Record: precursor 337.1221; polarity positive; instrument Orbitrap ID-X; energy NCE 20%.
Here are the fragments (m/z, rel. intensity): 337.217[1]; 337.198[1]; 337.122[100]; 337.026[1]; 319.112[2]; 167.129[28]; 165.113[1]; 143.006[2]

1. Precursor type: [M+H]+
2. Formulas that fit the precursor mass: C16H18ClFN4O (-1.5 ppm), C17H16N6S (-2.7 ppm), C13H18F6O3 (-3.5 ppm); 40 CHNOPSFCl formulas within 5 ppm
3. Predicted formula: C16H18ClFN4O
4. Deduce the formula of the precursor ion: C16H19ClFN4O+
5. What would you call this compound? 2-(2-CHLORO-6-FLUOROPHENYL)-1-[4-(5-METHYL-4H-1,2,4-TRIAZOL-3-YL)PIPERIDIN-1-YL]ETHAN-1-ONE
6. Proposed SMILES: Cc1nc(C2CCN(C(=O)Cc3c(F)cccc3Cl)CC2)n[nH]1
